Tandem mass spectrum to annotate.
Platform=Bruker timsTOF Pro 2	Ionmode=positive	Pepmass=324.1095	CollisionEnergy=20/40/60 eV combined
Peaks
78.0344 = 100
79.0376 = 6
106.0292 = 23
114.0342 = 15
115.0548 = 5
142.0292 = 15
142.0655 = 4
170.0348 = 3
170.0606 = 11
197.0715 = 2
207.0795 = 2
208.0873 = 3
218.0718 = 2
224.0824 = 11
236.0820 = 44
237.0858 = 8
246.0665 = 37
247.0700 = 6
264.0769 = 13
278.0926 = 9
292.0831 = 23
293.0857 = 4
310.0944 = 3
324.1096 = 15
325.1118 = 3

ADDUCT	[M+H]+
PRECURSOR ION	C16H14N5O3+
FRAGMENTS	310.0944 C15H12N5O3+; 292.0831 C15H10N5O2+; 106.0292 C6H4NO+; 78.0344 C5H4N+
FORMULA	C16H13N5O3
RDBE	13
SMILES	COC(=O)c1cn(-c2cccc(NC(=O)c3ccccn3)c2)nn1
